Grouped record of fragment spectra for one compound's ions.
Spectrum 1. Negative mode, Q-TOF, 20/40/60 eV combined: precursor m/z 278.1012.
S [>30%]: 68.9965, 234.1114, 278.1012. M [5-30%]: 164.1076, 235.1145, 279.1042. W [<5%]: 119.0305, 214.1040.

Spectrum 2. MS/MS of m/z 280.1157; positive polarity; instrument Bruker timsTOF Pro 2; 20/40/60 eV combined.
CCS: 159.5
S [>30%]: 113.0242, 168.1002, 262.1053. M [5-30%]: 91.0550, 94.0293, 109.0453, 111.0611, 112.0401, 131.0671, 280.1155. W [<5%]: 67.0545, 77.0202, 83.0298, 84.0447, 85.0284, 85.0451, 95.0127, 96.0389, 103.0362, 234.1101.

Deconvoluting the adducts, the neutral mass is 279.1085 from 278.1012 as [M-H]-; 279.1084 from 280.1157 as [M+H]+.
{"formula": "C12H16F3NO3", "fragments": "from the [M+H]+ precursor, 262.1053 C12H15F3NO2+, 168.1002 C7H13F3N+, 131.0671 C7H9F2+, 113.0242 C5H5O3+, 109.0453 C7H6F+", "smiles": "O=C(O)C1CC1C(=O)NC(C1CCCC1)C(F)(F)F"}
